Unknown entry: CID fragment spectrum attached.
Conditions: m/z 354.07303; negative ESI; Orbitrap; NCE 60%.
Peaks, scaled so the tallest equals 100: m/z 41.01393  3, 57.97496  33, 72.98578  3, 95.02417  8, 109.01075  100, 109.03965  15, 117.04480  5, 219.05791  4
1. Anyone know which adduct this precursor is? [M-H]-
2. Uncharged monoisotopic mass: 355.0813
3. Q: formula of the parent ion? C18H16N3OS2-
4. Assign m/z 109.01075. C6H5S-
5. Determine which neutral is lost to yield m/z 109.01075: C12H11N3OS
6. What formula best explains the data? C18H17N3OS2
7. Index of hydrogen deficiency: 12
8. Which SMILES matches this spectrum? CCC(Sc1ccccc1)C(=O)Nc1nnc(-c2ccccc2)s1
